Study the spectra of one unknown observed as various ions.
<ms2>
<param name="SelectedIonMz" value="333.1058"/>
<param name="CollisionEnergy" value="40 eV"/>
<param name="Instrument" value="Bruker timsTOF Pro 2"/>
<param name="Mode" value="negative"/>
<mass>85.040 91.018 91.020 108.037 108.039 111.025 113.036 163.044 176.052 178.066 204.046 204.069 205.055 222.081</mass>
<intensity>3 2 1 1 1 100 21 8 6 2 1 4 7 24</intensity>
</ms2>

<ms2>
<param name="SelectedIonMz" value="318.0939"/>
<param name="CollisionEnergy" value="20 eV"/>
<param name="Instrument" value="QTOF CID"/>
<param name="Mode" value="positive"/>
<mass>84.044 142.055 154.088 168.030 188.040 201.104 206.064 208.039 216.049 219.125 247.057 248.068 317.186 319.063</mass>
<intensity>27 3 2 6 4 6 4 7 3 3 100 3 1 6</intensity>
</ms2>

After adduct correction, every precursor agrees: 334.1131 from 333.1058 as [M-H]-; 334.1132 from 318.0939 as [M+H-NH3]+.
- Which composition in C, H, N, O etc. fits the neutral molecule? C17H16F2N2O3
- Major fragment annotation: from the [M-H]- precursor, 222.081 C11H11FN2O2-, 205.055 C11H8FNO2-, 163.044 C9H6FNO-, 113.036 C4H5N2O2-, 111.025 C6H4FO-
- Compound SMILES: CC(NC(=O)c1ccc(F)c(COc2ccc(F)cc2)c1)C(N)=O
